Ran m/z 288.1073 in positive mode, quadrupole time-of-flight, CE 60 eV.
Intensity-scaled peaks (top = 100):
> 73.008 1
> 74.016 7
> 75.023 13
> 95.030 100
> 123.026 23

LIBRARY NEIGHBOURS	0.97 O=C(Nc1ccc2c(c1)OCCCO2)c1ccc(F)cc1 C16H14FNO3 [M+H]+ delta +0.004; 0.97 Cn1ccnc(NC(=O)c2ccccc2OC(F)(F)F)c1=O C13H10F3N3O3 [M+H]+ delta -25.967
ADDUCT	[M+H]+
NEUTRAL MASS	287.0991
CANDIDATE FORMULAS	C13H18FNO3S (+3.1 ppm), C9H17F3N3O2P (-3.6 ppm), C9H18FNO8 (-5.6 ppm); 28 CHNOPSFCl formulas within 10 ppm
FORMULA	C13H18FNO3S
SMILES	CCS(=O)(=O)CC(C)N(C)C(=O)c1cccc(F)c1
